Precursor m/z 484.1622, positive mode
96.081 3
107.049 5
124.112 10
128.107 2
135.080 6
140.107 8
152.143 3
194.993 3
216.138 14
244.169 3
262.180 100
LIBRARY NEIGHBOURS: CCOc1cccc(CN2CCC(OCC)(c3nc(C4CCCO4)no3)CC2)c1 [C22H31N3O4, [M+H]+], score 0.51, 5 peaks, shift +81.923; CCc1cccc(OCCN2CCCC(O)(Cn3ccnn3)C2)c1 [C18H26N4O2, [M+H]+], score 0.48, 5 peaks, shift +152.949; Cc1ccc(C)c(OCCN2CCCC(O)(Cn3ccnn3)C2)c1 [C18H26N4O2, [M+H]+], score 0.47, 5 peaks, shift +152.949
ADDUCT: [M]+
FORMULA: C26H30NO4S2+
PRECURSOR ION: C26H30NO4S2+
CLASS: Quinuclidines
GROUPS: ester, alcohol, quaternary ammonium, benzene ring, piperidine, thiophene
SMILES: C1C[N+]2(CCCOc3ccccc3)CCC1C(OC(=O)C(O)(c1cccs1)c1cccs1)C2
NAME: Aclidinium
INSTRUMENT: Orbitrap ID-X
COLLISION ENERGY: NCE 45%
